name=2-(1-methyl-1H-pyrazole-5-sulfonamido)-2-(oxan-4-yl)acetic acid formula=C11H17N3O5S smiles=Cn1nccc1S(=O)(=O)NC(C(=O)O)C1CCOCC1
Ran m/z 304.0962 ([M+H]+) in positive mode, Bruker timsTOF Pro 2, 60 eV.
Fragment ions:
67.0426:7 67.0543:4 68.0520:5 77.0390:17 79.0546:12 81.0456:100 82.0652:17 83.0610:68 94.0650:5 96.0811:7 97.0398:34 97.0648:10 101.0178:5 145.0071:15 147.0231:10 162.0333:8
CCS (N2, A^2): 166.7
